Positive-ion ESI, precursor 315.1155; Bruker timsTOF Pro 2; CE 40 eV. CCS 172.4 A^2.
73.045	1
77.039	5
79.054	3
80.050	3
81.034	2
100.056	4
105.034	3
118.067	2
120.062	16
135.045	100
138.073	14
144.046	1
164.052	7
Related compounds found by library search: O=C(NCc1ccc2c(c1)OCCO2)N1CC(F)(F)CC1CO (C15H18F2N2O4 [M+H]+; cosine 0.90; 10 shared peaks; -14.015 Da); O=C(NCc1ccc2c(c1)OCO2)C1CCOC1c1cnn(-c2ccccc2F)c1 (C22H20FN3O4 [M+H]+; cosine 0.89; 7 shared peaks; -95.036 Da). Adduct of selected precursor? [M+H]+. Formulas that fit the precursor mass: C14H16F2N2O4 (+1.3 ppm), C17H15F5 (-3.7 ppm), C14H20Cl2N4 (+5.5 ppm), C11H20F2N2O4S (-9.4 ppm); 52 CHNOPSFCl formulas within 10 ppm. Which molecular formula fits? C14H16F2N2O4. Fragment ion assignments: 164.052 C6H8F2NO2+; 138.073 C5H10F2NO+; 120.062 C5H8F2N+; 100.056 C5H7FN+; 79.054 C6H7+; 77.039 C6H5+. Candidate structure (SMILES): O1COc2ccc(CNC(=O)N3CC(F)(F)CC3CO)cc21.
